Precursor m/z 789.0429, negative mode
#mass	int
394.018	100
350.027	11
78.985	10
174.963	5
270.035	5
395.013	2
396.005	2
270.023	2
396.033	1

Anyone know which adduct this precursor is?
[2M-H]-
Provide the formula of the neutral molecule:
C14H18ClNO6S2
Product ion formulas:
174.963 C6H4ClO2S-, 78.985 CH3O2S-
How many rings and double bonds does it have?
6
Present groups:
carboxylic acid, sulfone, sulfonamide, benzene ring, piperidine, aryl chloride
Any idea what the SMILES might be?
CS(=O)(=O)CC1CCN(S(=O)(=O)c2ccc(C(=O)O)cc2Cl)CC1
Instrument:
Bruker timsTOF Pro 2
Which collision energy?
40 eV
CCS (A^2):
267.0
